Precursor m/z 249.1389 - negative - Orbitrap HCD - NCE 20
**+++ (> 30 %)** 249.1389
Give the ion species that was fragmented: [M-H]-. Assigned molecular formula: C17H18N2. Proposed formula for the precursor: C17H17N2-.
